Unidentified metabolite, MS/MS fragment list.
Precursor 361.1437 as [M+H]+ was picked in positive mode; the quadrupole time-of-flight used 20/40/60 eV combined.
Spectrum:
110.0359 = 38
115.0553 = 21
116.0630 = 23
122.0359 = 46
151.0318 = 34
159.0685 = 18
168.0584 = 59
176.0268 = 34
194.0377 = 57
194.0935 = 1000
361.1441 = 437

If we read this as [M+H]+, the neutral should be 361.1437 - 1.0073 = 360.1364 Da.
Taking C18H21ClN4O2 from the 91 candidates at 10 ppm (+3.1 ppm error, RDBE 10).
Breaking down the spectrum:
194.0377 C10H9ClNO+, loss of C8H13N3O
176.0268 C10H7ClN+, loss of C8H15N3O2
168.0584 C9H11ClN+, loss of C9H11N3O2
151.0318 C9H8Cl+, loss of C9H14N4O2
Cleaved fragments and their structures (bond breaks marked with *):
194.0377 *C(=O)N1CCc2c(Cl)cccc2C1
168.0584 *N1CCc2c(Cl)cccc2C1
151.0318 *CCc1c(Cl)cccc1C*
Assigned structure O=C(Nc1ccnn1CC1CCOC1)N1CCc2c(Cl)cccc2C1; molecular formula C18H21ClN4O2.
